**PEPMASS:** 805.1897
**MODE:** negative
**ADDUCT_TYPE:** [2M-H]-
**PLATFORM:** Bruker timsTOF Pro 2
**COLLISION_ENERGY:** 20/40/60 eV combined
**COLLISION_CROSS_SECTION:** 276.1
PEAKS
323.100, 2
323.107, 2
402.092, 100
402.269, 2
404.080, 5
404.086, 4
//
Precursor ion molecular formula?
C32H43Cl2N6O10S2-
MolecularFormula:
C16H22ClN3O5S
In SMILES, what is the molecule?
C1CN(C(=O)OC)CCC1CNC(=O)c1ccc(Cl)c(NS(C)(=O)=O)c1
